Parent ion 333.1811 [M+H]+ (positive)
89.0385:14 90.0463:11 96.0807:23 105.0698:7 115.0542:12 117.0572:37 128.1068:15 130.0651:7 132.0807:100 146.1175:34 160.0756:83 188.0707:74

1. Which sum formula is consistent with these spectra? C18H24N2O4
2. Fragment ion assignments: 188.0707 C11H10NO2+, 160.0756 C10H10NO+, 132.0807 C9H10N+
3. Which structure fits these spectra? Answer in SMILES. COCC1(O)CCN(C(=O)CN2C(=O)CCc3ccccc32)CC1
4. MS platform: Orbitrap ID-X, MSn scans merged into one pseudo-MS2
5. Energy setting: NCE 15/20/40/60 merged
